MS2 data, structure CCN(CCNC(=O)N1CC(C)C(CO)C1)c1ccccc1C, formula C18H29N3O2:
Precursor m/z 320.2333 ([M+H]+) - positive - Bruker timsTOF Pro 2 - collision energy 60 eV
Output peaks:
MZ	abundance
79.055	154
81.071	265
82.030	64
91.055	48
96.081	72
99.056	253
106.066	51
118.066	51
119.073	45
120.082	561
132.081	66
134.097	94
135.105	49
139.087	61
142.087	73
185.129	999
